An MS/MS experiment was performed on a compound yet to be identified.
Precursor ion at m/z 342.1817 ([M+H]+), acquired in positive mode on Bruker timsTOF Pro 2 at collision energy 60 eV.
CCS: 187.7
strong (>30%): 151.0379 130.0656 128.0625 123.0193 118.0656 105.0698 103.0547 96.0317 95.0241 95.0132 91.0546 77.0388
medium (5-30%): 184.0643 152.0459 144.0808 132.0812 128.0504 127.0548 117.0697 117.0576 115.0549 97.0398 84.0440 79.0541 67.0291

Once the [M+H]+ adduct is accounted for, M = 342.1817 - 1.0073 = 341.1744 Da.
Mass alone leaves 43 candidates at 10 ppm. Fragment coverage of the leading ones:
C19H23N3O3 +1.4 ppm, 100%
C13H24N7O2P +4.4 ppm, 100%
C12H20FN9O2 +5.9 ppm, 100%
C14H21F2N7O -9.2 ppm, 100%
C15H19N9O +9.3 ppm, 100%
Equal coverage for C19H23N3O3 and C15H19N9O in the MS/MS; the formula we report is C19H23N3O3 (+1.4 ppm, RDBE 10).
Subformula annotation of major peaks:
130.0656 C9H8N+, loss of C10H16N2O3
128.0625 C10H8+, loss of C9H16N3O3
123.0193 C5H3N2O2+, loss of C14H21NO
105.0698 C8H9+, loss of C11H15N3O3
103.0547 C8H7+, loss of C11H17N3O3
96.0317 C4H4N2O+, loss of C15H20NO2
95.0241 C4H3N2O+, loss of C15H21NO2
95.0132 C5H3O2+, loss of C14H21N3O
91.0546 C7H7+, loss of C12H17N3O3; benzyl/tropylium
Bond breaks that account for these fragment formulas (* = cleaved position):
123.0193 *C(=O)c1ccc(=O)n(*)n1
105.0698 *CC(*)c1ccccc1
103.0547 *CC(*)c1ccccc1
96.0317 *c1ccc(=O)n(*)n1
This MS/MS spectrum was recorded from CCCn1nc(C(=O)N2CC(C)OC(c3ccccc3)C2)ccc1=O, which has the formula C19H23N3O3.
